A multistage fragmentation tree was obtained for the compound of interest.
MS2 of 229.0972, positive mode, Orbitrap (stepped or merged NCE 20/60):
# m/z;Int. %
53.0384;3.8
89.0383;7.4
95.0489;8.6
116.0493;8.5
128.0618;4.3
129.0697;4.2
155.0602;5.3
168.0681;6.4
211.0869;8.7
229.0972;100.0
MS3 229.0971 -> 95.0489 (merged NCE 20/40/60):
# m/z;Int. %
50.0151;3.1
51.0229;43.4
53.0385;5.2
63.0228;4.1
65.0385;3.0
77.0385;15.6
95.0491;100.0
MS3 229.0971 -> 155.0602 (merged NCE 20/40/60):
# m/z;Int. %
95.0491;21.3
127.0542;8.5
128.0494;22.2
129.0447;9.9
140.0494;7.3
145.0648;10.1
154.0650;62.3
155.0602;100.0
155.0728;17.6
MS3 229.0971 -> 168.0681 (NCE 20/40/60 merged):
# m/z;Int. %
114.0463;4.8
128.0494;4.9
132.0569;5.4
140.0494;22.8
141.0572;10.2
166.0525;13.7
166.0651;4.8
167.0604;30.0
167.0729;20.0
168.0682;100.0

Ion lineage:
C13H13N2O2+ -(C3H6O2)-> C10H7N2+
C13H13N2O2+ -(C2H5O2)-> C11H8N2+
Question: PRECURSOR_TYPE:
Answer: [M+H]+
Question: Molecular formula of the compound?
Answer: C13H12N2O2
Question: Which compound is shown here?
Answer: 3-cyclopropyl-1-phenyl-1H-pyrazole-5-carboxylic acid
Question: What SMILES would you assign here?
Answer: O=C(O)c1cc(C2CC2)nn1-c1ccccc1
